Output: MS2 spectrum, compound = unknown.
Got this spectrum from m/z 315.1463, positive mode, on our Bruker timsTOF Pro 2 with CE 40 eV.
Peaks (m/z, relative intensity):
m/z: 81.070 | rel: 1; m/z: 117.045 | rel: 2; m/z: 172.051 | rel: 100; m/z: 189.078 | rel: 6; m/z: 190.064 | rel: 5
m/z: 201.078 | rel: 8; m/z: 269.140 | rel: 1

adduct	[M+H]+
formula	C16H18N4O3
smiles	CC1(C(=O)O)CCN(C(=O)c2ncn(-c3ccccc3)n2)CC1
